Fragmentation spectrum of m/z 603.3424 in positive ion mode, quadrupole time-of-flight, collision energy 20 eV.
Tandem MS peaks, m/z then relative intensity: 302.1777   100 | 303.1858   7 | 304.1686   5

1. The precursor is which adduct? [2M+H]+
2. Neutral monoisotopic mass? 301.1678
3. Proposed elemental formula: C18H23NO3
